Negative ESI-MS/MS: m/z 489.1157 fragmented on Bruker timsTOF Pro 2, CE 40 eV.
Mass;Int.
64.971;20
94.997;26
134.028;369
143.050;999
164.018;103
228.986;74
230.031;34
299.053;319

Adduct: [M+HCOO]-
Candidate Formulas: C22H24N2O4S2 (-0.6 ppm), C17H22ClFN6O3S (+6.4 ppm), C15H25FN2O10S (-8.8 ppm); 309 CHNOPSFCl formulas within 10 ppm
Formula: C22H24N2O4S2
Precursor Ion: C23H25N2O6S2-
Smiles: O=C(Cc1ccc(S(=O)(=O)N2CCCC2)s1)NCCOc1ccc2ccccc2c1
